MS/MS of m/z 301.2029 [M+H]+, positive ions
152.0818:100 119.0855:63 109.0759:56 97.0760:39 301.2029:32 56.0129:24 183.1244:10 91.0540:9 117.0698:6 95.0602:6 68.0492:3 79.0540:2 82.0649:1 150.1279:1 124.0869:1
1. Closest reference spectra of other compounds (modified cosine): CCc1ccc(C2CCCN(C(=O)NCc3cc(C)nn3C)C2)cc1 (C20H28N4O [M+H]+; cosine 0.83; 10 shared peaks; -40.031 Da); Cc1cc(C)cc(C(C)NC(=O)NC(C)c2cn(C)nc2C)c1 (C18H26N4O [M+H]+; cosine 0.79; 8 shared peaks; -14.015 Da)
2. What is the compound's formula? C17H24N4O
3. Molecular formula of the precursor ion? C17H25N4O+
4. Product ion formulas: 152.0818 C7H10N3O+, 119.0855 C9H11+, 109.0759 C6H9N2+
5. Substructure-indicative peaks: 91.0540 = benzyl/tropylium
6. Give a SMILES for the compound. c1cc(C(C)N(C)C(=O)NCc2cc(C)nn2C)ccc1C
7. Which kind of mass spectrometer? Orbitrap ID-X
8. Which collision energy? merged NCE 20/30/60
